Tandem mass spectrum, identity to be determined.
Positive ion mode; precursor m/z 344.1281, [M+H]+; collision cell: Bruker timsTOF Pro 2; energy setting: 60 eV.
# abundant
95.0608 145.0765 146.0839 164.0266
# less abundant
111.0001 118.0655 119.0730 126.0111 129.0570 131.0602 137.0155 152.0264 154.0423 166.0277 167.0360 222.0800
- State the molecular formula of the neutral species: C17H18ClN5O
- Present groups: amide; benzene ring; pyrazole; aryl chloride
- Identify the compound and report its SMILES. Cc1nn(-c2ccc(Cl)cc2)c(NC(=O)Cc2cnn(C)c2)c1C
